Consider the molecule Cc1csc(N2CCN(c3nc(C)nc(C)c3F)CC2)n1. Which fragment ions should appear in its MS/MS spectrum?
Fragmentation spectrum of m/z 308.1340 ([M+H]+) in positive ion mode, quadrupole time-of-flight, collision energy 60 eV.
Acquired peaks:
{"peakList": [[73.0107, 47], [80.0494, 30], [98.0399, 26], [100.0557, 28], [101.0511, 60], [114.0375, 43], [125.0171, 40], [125.0513, 100], [127.0669, 36], [139.0322, 29], [140.0746, 25], [141.0489, 33], [141.0824, 86], [148.0864, 21], [167.0642, 49], [168.0939, 53]]}
Collision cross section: 173.3
